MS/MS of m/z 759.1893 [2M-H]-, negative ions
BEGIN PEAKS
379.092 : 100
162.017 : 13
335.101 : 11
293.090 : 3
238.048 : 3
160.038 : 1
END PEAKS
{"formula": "C18H15F3N2O4", "precursor_ion": "C36H29F6N4O8-", "fragments": "379.092 C18H14F3N2O4-; 162.017 C6H3F3NO-", "smiles": "c1cc(C(F)(F)F)cnc1Oc1ccc(C(=O)N2CCCC2C(=O)O)cc1", "instrument": "Bruker timsTOF Pro 2", "collision_energy": "stepped 20/40/60 eV", "ccs": "255.5"}
